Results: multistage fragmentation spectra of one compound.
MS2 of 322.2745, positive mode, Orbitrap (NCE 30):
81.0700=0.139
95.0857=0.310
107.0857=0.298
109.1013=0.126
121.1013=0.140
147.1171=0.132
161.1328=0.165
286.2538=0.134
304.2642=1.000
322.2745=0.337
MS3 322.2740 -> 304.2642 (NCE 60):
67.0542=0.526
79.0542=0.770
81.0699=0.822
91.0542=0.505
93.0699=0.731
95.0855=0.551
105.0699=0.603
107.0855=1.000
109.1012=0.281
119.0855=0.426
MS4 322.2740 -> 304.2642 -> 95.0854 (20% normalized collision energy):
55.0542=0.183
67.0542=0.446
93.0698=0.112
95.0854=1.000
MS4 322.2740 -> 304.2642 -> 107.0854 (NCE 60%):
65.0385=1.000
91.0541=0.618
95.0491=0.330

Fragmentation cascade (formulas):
C20H36NO2+ -(H2O)-> C20H34NO+ -(C13H23NO)-> C7H11+
C20H36NO2+ -(H2O)-> C20H34NO+ -(C12H23NO)-> C8H11+
- Adduct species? [M+H]+
- Which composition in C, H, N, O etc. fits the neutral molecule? C20H35NO2
- Assigned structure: C=C1CCC2C(CN)C(C3(C)CCC(O)CC3CO)CCC12C
- Title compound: rosiptor
